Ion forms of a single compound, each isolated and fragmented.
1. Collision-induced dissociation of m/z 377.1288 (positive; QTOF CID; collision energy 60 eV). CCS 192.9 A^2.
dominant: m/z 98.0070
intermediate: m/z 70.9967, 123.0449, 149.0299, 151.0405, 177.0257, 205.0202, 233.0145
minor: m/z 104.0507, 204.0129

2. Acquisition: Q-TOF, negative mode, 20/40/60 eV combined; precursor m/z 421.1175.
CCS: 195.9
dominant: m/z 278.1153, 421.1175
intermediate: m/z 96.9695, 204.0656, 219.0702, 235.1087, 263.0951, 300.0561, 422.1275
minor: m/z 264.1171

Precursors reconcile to 376.1215 from 377.1288 as [M+H]+; 376.1193 from 421.1175 as [M+HCOO]-.
FORMULA	C17H20N4O4S
FRAGMENTS	from the [M+HCOO]- precursor, 278.1153 C13H16N3O4-, 235.1087 C12H15N2O3-
SMILES	COc1cc(C(=O)N2CCC(NC(N)=O)C2)ccc1OCc1cscn1
